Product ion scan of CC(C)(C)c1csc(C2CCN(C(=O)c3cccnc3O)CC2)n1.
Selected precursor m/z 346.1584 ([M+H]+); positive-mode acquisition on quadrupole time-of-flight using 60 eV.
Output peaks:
122.024 999 C6H4NO2+
94.029 626 C5H4NO+
208.116 276 C12H18NS+
142.069 168 C7H12NS+
193.093 125 C11H15NS+
225.143 110 C12H21N2S+
192.085 103 C11H14NS+
82.066 60 C5H8N+
126.038 48 C6H8NS+
223.127 47 C12H19N2S+
196.116 45 C11H18NS+
93.058 41 C6H7N+
182.100 37 C10H16NS+
180.085 34 C10H14NS+
66.035 32 C4H4N+
165.061 25 C9H11NS+
CCS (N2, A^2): 175.7
